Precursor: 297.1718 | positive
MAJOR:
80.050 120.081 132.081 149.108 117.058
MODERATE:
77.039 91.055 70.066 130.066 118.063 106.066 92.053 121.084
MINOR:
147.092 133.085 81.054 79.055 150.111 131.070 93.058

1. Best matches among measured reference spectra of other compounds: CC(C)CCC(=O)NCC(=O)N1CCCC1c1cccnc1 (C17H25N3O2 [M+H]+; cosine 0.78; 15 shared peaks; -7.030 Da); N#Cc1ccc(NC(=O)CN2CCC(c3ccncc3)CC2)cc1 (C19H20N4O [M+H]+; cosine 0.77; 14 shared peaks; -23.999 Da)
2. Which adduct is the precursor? [M+H]+
3. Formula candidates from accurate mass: C17H20N4O (+2.7 ppm), C16H25ClN2O (-3.4 ppm), C11H22F2N4O3 (-5.0 ppm), C12H20F4N4 (+7.1 ppm), C10H17FN10 (+8.0 ppm); 20 CHNOPSFCl formulas within 10 ppm
4. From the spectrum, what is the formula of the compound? C17H20N4O
5. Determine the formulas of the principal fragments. 132.081 C9H10N+, 120.081 C8H10N+, 80.050 C5H6N+
6. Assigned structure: C#CCCC1(CCC(=O)N2CCCC2c2ccccn2)N=N1
7. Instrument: Bruker timsTOF Pro 2
8. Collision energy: 40 eV
9. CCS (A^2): 166.6
